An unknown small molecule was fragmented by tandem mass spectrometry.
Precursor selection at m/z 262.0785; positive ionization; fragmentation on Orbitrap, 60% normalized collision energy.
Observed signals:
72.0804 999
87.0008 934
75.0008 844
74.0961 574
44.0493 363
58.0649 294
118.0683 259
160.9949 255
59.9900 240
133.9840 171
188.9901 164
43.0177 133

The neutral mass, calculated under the [M+H]+ assumption, is 262.0785 - 1.0073 = 261.0712 Da.
Formula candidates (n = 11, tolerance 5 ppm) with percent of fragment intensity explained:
C6H17FN3O3PS 0.0 ppm, 89%
C7H17ClFN3O2S -0.7 ppm, 71%
C8H15N5OS2 -2.2 ppm, 97%
C10H16ClN3OS +3.7 ppm, 89%
C9H16N3O2PS +4.4 ppm, 89%
The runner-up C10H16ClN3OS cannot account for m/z 160.9949, which C8H15N5OS2 explains as C3H5N4S2+.
Record: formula C8H15N5OS2; mass accuracy -2.2 ppm; RDBE 4; chosen by fragment support.
Proposed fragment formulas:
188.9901 C4H5N4OS2+, loss of diethylamine (C4H11N)
160.9949 C3H5N4S2+, loss of C5H11NO
133.9840 C2H4N3S2+, loss of C6H12N2O
118.0683 C5H12NS+, loss of C3H4N4OS
74.0961 C4H12N+, loss of C4H4N4OS2
72.0804 C4H10N+, loss of C4H6N4OS2
58.0649 C3H8N+, loss of C5H8N4OS2
44.0493 C2H6N+, loss of C6H10N4OS2
43.0177 C2H3O+, loss of C6H13N5S2
For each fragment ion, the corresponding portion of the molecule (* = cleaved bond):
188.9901 *C(=O)CSc1n[nH]c(=S)n1N
160.9949 *CSc1n[nH]c(=S)n1N
133.9840 *Sc1n[nH]c(=S)n1*
74.0961 *N(CC)CC
Note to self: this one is O=C(CSc1n[nH]c(=S)n1N)N(CC)CC, C8H15N5OS2.
